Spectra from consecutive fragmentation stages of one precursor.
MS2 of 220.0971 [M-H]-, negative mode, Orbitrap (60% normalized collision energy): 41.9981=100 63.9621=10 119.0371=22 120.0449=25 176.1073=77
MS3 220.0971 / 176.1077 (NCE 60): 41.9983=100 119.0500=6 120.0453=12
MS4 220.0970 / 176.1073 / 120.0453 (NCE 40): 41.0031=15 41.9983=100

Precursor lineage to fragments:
C12H14NO3-, minus CO2 gives C11H14NO-, minus C4H8 gives C7H6NO-
{"formula": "C12H15NO3", "smiles": "CC(C)(C)NC(=O)c1ccc(C(=O)O)cc1"}
